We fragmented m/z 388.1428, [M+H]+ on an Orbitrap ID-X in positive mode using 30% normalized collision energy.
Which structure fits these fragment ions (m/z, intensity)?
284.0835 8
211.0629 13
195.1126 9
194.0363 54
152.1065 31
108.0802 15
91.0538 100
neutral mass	387.1350
precursor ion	C20H23ClN3O3+
diagnostic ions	91.0538 = benzyl/tropylium
formula	C20H22ClN3O3
smiles	O=C(NC1CC(=O)N(c2ccc(Cl)cc2)C1)N(CCO)Cc1ccccc1
